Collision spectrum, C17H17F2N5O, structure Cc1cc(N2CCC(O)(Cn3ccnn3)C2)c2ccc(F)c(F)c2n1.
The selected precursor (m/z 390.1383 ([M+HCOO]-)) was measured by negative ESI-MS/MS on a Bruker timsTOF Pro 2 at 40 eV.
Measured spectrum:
strong (>30%): 178.047
medium (5-30%): 68.025 176.080 193.062 206.077 261.082 261.087
weak (<5%): 82.029
CCS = 189.0
